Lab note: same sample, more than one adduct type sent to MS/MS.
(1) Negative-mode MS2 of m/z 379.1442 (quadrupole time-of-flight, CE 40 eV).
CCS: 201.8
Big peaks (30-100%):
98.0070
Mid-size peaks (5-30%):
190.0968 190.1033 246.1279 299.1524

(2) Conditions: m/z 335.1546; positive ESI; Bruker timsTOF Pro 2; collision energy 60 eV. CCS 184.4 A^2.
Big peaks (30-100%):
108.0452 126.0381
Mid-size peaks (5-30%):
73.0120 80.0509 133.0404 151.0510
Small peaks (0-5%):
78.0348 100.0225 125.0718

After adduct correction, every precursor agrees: 334.1460 from 379.1442 as [M+HCOO]-; 334.1473 from 335.1546 as [M+H]+.
FORMULA	C16H22N4O2S
FRAGMENTS	from the [M+H]+ precursor, 151.0510 C7H7N2O2+, 133.0404 C7H5N2O+, 126.0381 C6H8NS+, 108.0452 C6H6NO+, 80.0509 C5H6N+
SMILES	CCCOc1ccc(CNC(=O)NC(C)c2nc(C)cs2)cn1
NAME	3-[1-(4-methyl-1,3-thiazol-2-yl)ethyl]-1-[(6-propoxypyridin-3-yl)methyl]urea
